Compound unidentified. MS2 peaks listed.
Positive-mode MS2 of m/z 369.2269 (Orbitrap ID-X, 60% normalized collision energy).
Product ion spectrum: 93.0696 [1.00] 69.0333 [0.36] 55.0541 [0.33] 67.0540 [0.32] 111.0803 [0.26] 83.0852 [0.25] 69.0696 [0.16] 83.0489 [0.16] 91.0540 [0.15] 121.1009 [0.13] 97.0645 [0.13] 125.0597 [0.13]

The [M+H-H2O]+ assignment implies a neutral mass of 369.2269 + 17.0033 = 386.2302 Da.
We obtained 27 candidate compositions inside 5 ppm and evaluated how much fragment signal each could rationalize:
C20H34O7 -0.7 ppm, 100%
C21H35FO3S +2.8 ppm, 100%
C21H38O2S2 -2.9 ppm, 96%
C21H30N4O3 -4.1 ppm, 100%
Parsimony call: C20H34O7 (-0.7 ppm, RDBE 4) beats C21H30N4O3, which covers the fragments equally but needs more heteroatom kinds.
Product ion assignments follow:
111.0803 C7H11O+, loss of C13H22O5
93.0696 C7H9+, loss of C13H24O6
69.0333 C4H5O+, loss of C16H28O5
67.0540 C5H7+, loss of C15H26O6
55.0541 C4H7+, loss of C16H26O6
Class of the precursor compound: Carboxylic acids and derivatives / Dicarboxylic acids and derivatives
Identification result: 2-[5-[2-[2-[5-(2-hydroxypropyl)oxolan-2-yl]propanoyloxy]propyl]oxolan-2-yl]propanoic acid (C20H34O7) with SMILES CC(O)CC1CCC(C(C)C(=O)OC(C)CC2CCC(C(C)C(=O)O)O2)O1.
